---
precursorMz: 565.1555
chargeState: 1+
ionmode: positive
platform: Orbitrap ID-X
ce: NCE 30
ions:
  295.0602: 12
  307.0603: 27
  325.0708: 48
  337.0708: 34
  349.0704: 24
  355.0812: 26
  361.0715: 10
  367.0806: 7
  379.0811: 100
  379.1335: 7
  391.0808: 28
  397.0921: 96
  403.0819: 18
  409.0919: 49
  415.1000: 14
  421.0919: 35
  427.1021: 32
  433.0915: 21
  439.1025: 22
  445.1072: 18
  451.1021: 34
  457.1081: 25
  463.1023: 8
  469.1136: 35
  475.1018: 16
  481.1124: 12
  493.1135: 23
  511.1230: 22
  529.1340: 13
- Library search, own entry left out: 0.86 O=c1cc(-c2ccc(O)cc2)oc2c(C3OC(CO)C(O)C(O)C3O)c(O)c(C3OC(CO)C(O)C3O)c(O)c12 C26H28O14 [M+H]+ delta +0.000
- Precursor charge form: [M+H]+
- Which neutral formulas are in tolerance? C26H28O14 (+0.6 ppm), C30H30FN2O2PS2 (+2.1 ppm), C32H17FN8O2 (+4.2 ppm); 378 CHNOPSFCl formulas within 5 ppm
- Formula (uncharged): C26H28O14
- Rings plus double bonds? 13
- Based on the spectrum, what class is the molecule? Flavonoids / Flavonoid glycosides
- Which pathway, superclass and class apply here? Shikimates and Phenylpropanoids > Flavonoids
- Can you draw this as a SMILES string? O=c1cc(-c2ccc(O)cc2)oc2c(C3OCC(O)C(O)C3O)c(O)c(C3OC(CO)C(O)C(O)C3O)c(O)c12
- Compound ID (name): Vicenin 3
